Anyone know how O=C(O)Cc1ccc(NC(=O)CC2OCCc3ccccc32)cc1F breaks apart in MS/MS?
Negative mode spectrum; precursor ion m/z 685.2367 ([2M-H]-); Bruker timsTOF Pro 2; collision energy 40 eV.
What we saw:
	(124.0563, 6) [C7H7FN-]
	(166.0672, 9) [C9H9FNO-]
	(298.1248, 100) [C18H17FNO2-]
CCS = 261.5
